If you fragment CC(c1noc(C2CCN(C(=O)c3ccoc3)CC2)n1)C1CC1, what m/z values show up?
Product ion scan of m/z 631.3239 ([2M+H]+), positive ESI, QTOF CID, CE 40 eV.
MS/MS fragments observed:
| mz | RelativeIntensity | annotation |
| ----- | ----- | ----- |
| 69.0707 | 4 | C5H9+ |
| 95.0109 | 9 | C5H3O2+ |
| 111.0917 | 3 | C6H11N2+ |
| 178.0853 | 27 | C10H12NO2+ |
| 178.1001 | 4 |  |
| 206.0823 | 3 |  |
| 316.1652 | 100 | C17H22N3O3+ |
